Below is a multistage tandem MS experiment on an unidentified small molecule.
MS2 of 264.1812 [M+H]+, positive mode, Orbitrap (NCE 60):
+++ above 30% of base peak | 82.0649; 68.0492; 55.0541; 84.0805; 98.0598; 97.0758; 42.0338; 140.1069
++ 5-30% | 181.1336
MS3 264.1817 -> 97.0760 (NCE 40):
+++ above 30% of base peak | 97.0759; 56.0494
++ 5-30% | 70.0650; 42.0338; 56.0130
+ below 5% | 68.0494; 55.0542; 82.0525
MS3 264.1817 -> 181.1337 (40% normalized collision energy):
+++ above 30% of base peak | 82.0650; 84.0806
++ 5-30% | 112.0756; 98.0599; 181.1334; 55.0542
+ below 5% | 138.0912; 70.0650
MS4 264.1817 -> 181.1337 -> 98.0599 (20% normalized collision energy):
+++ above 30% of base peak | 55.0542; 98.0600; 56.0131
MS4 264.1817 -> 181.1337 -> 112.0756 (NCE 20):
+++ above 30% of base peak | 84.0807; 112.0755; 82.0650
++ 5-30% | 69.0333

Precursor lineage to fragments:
C13H22N5O+ -(C8H13N3O)-> C5H9N2+
C13H22N5O+ -(C3H5N3)-> C10H17N2O+ -(C5H9N)-> C5H8NO+
C13H22N5O+ -(C3H5N3)-> C10H17N2O+ -(C4H7N)-> C6H10NO+
formula	C13H21N5O
smiles	Cn1cc(CN2CCC(C(=O)N3CCCC3)C2)nn1
